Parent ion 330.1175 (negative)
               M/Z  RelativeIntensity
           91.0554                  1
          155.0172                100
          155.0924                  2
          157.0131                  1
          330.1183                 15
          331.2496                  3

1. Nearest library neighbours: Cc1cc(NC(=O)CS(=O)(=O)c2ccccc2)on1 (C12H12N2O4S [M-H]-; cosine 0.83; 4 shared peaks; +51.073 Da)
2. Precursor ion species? [M-H]-
3. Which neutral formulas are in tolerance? C18H19ClFN3 (-1.1 ppm), C18H21NO3S (+1.7 ppm), C13H22ClN5OS (+4.3 ppm), C12H24Cl2FN3O2 (+5.5 ppm), C16H18FN5S (-5.8 ppm); 56 CHNOPSFCl formulas within 10 ppm
4. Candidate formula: C18H21NO3S
5. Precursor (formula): C18H20NO3S-
6. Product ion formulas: 155.0172 C7H7O2S-
7. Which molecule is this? N-(2-ethylphenyl)-3-(4-methylbenzenesulfonyl)propanamide
8. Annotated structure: c1cc(S(=O)(=O)CCC(=O)Nc2ccccc2CC)ccc1C
9. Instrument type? Bruker timsTOF Pro 2
10. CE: 20 eV
11. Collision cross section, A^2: 171.5
